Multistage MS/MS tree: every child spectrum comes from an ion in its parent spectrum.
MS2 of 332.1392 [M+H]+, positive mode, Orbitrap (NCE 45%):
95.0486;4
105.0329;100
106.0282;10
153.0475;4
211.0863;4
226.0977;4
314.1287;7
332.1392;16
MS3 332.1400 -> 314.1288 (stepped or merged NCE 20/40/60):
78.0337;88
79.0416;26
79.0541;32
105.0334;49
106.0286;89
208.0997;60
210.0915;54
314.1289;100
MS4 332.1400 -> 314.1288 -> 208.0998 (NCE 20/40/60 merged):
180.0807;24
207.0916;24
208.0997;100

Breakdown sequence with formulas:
C20H18N3O2+ -(H2O)-> C20H16N3O+ -(C6H4NO)-> C14H12N2+
- Suggest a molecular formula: C20H17N3O2
- Assigned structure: Cc1cc(NC(=O)c2ccncc2)ccc1NC(=O)c1ccccc1
